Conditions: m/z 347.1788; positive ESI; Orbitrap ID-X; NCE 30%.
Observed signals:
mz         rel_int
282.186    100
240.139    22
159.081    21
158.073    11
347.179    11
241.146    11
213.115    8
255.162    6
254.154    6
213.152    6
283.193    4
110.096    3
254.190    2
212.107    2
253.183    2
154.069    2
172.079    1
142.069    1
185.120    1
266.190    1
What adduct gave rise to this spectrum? [M+H]+. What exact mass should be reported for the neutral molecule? 346.1715. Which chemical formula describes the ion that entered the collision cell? C19H27N2O2S+. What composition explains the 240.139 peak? C16H18NO+. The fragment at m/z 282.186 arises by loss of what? H3NOS. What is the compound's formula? C19H26N2O2S. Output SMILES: N=S1(=O)CCCC2(CCCN2C(=O)c2cccc(C3CCC3)c2)C1.
